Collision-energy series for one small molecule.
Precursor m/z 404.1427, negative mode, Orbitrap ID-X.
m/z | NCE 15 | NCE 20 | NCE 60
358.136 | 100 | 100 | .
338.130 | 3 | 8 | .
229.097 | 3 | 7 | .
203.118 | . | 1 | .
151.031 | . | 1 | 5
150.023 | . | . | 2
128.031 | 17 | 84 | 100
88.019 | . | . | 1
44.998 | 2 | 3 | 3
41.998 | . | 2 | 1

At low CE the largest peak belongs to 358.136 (C19H18F2N3O2-); by high CE, 128.031 (C6H4F2N-) is largest.
Which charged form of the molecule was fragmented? [M+HCOO]-. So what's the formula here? C19H19F2N3O2. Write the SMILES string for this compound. Cc1ccc(N2CC(CNC(=O)Nc3c(F)cccc3F)CC2=O)cc1.
